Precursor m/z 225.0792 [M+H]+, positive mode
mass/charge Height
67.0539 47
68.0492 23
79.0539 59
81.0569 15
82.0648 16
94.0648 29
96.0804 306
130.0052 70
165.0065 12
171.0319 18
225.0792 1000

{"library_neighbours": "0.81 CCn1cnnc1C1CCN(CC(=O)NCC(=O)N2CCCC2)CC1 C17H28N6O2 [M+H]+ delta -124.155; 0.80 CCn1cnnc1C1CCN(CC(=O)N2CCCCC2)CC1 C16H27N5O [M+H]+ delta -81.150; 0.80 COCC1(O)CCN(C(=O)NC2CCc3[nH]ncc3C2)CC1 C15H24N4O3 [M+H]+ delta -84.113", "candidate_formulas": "C11H13ClN2O (+1.3 ppm), C7H14FN2O3P (-3.1 ppm), C9H9FN4O2 (+4.3 ppm); 7 CHNOPSFCl formulas within 5 ppm", "formula": "C11H13ClN2O", "fragments": "130.0052 C5H5ClNO+, 96.0804 C6H10N+, 79.0539 C6H7+, 67.0539 C5H7+", "rdbe": "6", "groups": "secondary amine, pyridine, piperidine, pyrrolidine, aryl chloride", "smiles": "Clc1ccc(OCC2CC3CC3N2)cn1", "name": "Ropanicant", "instrument": "Orbitrap ID-X", "collision_energy": "NCE 20"}
